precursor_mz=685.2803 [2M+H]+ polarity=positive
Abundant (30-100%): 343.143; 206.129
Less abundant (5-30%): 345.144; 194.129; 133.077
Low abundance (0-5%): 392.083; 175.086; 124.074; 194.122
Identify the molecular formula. C14H22N4O4S. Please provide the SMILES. CN1C(=O)CCC(CNS(=O)(=O)C2COC2)C1c1cnn(C)c1. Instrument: Bruker timsTOF Pro 2. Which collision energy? 40 eV. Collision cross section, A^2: 256.2.
